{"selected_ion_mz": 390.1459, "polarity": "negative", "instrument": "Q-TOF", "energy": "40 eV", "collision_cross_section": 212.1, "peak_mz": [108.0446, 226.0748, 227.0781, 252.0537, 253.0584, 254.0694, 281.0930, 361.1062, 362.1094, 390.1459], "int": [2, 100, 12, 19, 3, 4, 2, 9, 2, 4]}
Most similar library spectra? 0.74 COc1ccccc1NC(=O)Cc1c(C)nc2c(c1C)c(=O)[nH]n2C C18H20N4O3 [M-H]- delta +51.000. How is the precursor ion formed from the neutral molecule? [M-H]-. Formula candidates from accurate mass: C22H21N3O4 (-0.1 ppm), C17H21F4N3O3 (+3.3 ppm), C18H31ClNO2PS (+7.7 ppm); 107 CHNOPSFCl formulas within 10 ppm. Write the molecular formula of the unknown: C22H21N3O4. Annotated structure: c1cc(C(=O)Nc2ccc(OCC)cc2)ccc1NC(=O)c1ccn(C)c(=O)c1. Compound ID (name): N-{4-[(4-ethoxyphenyl)carbamoyl]phenyl}-1-methyl-2-oxo-1,2-dihydropyridine-4-carboxamide.
